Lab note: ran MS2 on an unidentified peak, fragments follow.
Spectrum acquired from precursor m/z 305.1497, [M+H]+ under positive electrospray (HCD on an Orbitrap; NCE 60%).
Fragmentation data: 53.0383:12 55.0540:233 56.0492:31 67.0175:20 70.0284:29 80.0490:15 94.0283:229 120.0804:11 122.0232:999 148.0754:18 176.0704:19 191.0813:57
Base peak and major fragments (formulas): 122.0232 C6H4NO2+, 94.0283 C5H4NO+, 55.0540 C4H7+. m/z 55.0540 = C4H7+. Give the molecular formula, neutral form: C16H20N2O4. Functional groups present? ester; amide; methoxy; pyridine; pyrrolidine. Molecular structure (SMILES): COC(=O)C1CCCN1C(=O)c1ccnc(OCC2CC2)c1.
